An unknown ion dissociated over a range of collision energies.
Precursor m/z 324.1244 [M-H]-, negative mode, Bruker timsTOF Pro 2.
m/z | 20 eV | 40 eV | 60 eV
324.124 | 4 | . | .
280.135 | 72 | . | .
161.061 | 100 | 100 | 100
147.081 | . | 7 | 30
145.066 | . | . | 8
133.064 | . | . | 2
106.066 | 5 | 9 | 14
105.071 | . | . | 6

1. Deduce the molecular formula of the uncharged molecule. C19H19NO4
2. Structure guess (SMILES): Cc1cc2c(cc1C)C(C(=O)Nc1cccc(CC(=O)O)c1)CO2
